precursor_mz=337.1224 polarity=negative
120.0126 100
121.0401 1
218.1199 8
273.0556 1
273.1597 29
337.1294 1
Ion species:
[M-H]-
Possible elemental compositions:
C19H18F4O (+0.9 ppm), C16H22N2O4S (-1.0 ppm), C13H24Cl2N4O2 (+6.0 ppm), C14H21F3N2O2S (+6.2 ppm), C12H23F4O4P (+7.9 ppm); 67 CHNOPSFCl formulas within 10 ppm
Anyone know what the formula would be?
C16H22N2O4S
Peak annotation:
218.1199 C13H16NO2-, 120.0126 C3H6NO2S-
In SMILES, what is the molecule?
C(=O)(Nc1ccc(CS(=O)(=O)NCC=C)cc1)C1CCOCC1
Instrument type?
Bruker timsTOF Pro 2
Collision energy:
20 eV
Collision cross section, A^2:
206.4
